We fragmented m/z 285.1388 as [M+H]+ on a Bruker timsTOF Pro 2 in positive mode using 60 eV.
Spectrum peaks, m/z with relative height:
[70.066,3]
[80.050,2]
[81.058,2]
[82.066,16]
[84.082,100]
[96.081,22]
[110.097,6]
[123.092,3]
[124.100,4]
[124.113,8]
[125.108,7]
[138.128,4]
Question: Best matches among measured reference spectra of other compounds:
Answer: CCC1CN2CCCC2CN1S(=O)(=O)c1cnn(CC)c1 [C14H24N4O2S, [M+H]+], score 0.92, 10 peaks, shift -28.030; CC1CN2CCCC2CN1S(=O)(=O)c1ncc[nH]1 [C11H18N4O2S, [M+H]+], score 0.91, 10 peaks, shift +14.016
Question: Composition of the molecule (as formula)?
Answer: C12H20N4O2S
Question: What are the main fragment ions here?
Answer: 125.108 C7H13N2+, 124.113 C8H14N+, 96.081 C6H10N+, 84.082 C5H10N+, 82.066 C5H8N+
Question: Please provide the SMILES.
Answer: CCC1CN2CCCC2CN1S(=O)(=O)c1ncc[nH]1
